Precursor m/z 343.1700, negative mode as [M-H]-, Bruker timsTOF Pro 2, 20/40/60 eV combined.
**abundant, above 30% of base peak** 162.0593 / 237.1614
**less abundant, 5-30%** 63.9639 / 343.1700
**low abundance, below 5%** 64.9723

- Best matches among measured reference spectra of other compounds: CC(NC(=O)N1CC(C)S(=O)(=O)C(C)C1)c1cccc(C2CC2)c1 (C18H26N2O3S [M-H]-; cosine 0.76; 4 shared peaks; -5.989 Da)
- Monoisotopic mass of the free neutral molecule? 344.1770
- Candidate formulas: C16H28N2O4S (+0.9 ppm), C15H26FN4O2P (-1.3 ppm), C19H25ClN4 (+1.5 ppm), C17H29FN2S2 (+4.8 ppm), C14H25FN6OS (-6.3 ppm); 49 CHNOPSFCl formulas within 10 ppm
- What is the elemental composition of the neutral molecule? C16H28N2O4S
- SMILES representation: CC1CN(C(=O)NC2CCOC3(CCCC3)C2)CC(C)S1(=O)=O
